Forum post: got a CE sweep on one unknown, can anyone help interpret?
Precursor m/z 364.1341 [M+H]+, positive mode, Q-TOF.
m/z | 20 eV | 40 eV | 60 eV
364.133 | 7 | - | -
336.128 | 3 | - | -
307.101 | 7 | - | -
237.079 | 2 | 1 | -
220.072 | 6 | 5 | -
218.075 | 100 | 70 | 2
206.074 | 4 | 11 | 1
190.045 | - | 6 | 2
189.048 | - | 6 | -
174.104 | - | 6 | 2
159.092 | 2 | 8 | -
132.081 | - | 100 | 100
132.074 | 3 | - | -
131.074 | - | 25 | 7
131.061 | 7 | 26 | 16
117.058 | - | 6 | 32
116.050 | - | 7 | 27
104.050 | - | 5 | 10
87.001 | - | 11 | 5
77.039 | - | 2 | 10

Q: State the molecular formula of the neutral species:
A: C18H17N7S
Q: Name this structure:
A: 5-({[5-(4-ethylphenyl)-1H-1,2,4-triazol-3-yl]sulfanyl}methyl)-1-phenyl-1H-1,2,3,4-tetrazole
Q: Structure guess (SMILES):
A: CCc1ccc(-c2nc(SCc3nnnn3-c3ccccc3)n[nH]2)cc1
